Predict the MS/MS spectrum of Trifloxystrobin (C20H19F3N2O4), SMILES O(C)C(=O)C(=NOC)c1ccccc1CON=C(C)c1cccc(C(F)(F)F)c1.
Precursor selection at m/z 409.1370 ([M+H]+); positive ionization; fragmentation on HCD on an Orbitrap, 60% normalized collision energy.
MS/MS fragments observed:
145.0259	999	C7H4F3+
186.0528	819	C9H7F3N+
116.0494	412	C8H6N+
131.0729	373	C9H9N+
173.0324	219
117.0572	112	C8H7N+
118.0650	102	C8H8N+
132.0807	99	C9H10N+
